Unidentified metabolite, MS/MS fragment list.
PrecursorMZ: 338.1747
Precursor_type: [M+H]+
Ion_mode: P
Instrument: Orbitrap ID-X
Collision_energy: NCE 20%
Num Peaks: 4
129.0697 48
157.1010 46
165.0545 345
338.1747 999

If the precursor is [M+H]+, then M = 338.1747 - 1.0073 = 337.1674 Da.
My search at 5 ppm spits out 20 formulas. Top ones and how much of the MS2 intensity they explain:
C19H25F2NS -0.5 ppm, 100%
C9H23F4N7S +0.7 ppm, 100%
C21H23NO3 -1.1 ppm, 100%
C13H25ClFN5O2 -1.9 ppm, 79%
C18H24FNO4 -4.5 ppm, 100%
Parsimony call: C21H23NO3 (-1.1 ppm, RDBE 11) beats C19H25F2NS, which covers the fragments equally but needs more heteroatom kinds.
Taking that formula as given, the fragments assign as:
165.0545 C9H9O3+, loss of C12H15N
157.1010 C12H13+, loss of C9H11NO3
129.0697 C10H9+, loss of C11H15NO3
The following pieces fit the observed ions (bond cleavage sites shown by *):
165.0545 *C(=O)c1cc(OC)cc(OC)c1
157.1010 *CC1(C*)CC(c2ccccc2)C1
129.0697 *C1(*)CC(c2ccccc2)C1
Verdict: COc1cc(OC)cc(C(=O)N2CC3(CC(c4ccccc4)C3)C2)c1 (formula C21H23NO3).
